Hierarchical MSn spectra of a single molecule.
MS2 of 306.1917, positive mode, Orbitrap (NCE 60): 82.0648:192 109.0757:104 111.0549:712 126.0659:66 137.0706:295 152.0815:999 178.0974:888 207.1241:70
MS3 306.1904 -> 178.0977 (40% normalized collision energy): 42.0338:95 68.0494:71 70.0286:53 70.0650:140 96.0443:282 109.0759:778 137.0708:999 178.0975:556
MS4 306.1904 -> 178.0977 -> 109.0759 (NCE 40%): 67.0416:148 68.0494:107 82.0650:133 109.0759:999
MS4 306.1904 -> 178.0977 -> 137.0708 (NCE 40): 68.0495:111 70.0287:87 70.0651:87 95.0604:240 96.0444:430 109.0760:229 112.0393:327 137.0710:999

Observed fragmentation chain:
C15H24N5O2+ -(C6H12N2O)-> C9H12N3O+ -(C3H3NO)-> C6H9N2+
C15H24N5O2+ -(C6H12N2O)-> C9H12N3O+ -(C2H3N)-> C7H9N2O+
{"adduct": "[M+H]+", "formula": "C15H23N5O2", "smiles": "COc1cc(N2CCN(CC(=O)N3CCCC3)CC2)ncn1", "name": "2-[4-(6-methoxypyrimidin-4-yl)piperazin-1-yl]-1-(pyrrolidin-1-yl)ethan-1-one"}
